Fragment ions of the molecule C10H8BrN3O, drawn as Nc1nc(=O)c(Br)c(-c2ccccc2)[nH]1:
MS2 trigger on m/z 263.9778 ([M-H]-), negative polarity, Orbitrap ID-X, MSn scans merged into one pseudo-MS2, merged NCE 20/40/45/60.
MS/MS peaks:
263.9769:100 78.9184:84 141.0456:28 220.9712:10 41.0141:8
